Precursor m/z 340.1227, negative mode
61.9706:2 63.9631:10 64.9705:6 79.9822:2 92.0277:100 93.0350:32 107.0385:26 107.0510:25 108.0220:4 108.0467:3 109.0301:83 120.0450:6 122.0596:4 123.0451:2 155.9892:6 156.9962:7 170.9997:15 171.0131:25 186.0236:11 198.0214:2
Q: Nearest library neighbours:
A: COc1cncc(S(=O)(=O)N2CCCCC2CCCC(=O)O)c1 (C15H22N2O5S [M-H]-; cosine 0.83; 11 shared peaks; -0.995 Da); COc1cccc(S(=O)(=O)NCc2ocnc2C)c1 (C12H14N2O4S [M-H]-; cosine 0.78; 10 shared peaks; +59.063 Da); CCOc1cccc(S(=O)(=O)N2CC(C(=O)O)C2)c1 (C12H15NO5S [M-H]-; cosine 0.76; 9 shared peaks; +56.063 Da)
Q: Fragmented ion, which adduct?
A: [M-H]-
Q: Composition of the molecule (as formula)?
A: C16H23NO5S
Q: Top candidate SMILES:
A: COc1cccc(S(=O)(=O)N2CCCCC2CCCC(=O)O)c1
Q: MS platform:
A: Bruker timsTOF Pro 2
Q: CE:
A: 60 eV
Q: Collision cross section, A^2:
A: 176.5
